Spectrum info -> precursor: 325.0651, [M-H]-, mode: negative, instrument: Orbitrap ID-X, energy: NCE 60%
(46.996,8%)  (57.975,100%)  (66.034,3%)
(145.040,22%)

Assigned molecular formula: C17H14N2O3S
Determine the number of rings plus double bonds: 12
Identify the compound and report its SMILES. Cc1ccc(O)c(C(=O)CSc2nnc(-c3ccccc3)o2)c1
Assigned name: 1-(2-hydroxy-5-methylphenyl)-2-[(5-phenyl-1,3,4-oxadiazol-2-yl)sulfanyl]ethanone
